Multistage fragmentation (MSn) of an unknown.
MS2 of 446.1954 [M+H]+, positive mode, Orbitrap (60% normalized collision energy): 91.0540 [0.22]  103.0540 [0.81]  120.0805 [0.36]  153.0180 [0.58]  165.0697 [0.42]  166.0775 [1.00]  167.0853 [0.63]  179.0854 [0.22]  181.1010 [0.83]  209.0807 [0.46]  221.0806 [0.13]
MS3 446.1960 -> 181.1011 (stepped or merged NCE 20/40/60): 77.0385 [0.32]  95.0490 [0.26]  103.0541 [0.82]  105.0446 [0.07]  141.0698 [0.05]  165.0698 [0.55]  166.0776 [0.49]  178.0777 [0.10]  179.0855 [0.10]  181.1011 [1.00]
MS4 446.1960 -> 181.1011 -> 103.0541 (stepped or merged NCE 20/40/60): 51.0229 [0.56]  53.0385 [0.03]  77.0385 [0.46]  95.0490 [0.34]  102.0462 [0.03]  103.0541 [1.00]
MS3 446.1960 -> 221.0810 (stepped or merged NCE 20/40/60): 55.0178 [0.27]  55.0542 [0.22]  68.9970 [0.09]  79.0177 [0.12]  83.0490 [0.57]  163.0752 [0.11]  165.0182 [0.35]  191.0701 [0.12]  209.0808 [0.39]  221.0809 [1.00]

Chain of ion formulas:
C27H28NO5+ -(C13H15NO5)-> C14H13+ -(C6H6)-> C8H7+
C27H28NO5+ -(C15H15NO)-> C12H13O4+
formula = C27H27NO5
smiles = O=C(COc1cc(O)c2c(c1)OC(C)(C)CC2=O)NCC(c1ccccc1)c1ccccc1
